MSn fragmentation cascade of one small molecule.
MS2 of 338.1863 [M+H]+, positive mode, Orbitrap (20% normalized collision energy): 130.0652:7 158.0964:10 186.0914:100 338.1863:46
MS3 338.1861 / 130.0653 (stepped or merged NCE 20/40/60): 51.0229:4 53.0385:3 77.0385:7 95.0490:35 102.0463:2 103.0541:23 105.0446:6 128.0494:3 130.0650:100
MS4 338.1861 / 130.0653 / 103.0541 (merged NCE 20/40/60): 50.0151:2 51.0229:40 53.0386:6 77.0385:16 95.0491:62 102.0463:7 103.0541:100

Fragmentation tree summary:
C20H24N3O2+, minus C11H16N2O2 gives C9H8N+, minus CHN gives C8H7+
{"formula": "C20H23N3O2", "smiles": "c1ccc(-c2cc(CCCN(C)C(=O)C3(C#N)CCCC3)on2)cc1"}
